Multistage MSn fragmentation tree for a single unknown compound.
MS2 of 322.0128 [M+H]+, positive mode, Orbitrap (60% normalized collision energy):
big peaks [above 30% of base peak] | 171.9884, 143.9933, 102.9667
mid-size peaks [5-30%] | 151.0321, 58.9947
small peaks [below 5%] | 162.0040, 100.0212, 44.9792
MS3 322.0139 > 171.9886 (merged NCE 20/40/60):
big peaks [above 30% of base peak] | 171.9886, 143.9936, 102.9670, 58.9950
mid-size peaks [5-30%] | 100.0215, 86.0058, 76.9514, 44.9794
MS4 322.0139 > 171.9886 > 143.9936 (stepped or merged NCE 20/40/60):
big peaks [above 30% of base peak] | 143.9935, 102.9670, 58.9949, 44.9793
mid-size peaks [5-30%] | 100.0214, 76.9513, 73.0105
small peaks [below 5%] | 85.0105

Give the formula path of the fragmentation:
C13H12N3OS3+ -(C7H6N2S)-> C6H6NOS2+ -(CO)-> C5H6NS2+
1. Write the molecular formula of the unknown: C13H11N3OS3
2. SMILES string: Cc1csc(SCC(=O)Nc2nc3ccccc3s2)n1
3. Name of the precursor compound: N-(1,3-benzothiazol-2-yl)-2-[(4-methyl-1,3-thiazol-2-yl)sulfanyl]acetamide
